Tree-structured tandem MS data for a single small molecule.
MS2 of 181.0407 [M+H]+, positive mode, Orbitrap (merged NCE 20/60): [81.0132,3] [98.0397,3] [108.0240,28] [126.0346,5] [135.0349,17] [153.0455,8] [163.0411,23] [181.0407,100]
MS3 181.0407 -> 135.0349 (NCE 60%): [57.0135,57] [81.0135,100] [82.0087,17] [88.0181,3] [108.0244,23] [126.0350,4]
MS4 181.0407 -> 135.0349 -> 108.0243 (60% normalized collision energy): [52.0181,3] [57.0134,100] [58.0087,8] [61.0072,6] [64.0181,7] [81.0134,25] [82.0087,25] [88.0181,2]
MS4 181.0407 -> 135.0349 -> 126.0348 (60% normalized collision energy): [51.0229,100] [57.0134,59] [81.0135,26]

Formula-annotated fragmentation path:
C8H6FN2O2+ -(CH2O2)-> C7H4FN2+ -(CHN)-> C6H3FN+
Which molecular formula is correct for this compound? C8H5FN2O2. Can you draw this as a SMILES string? O=C(O)c1cc(F)cc2[nH]cnc12.
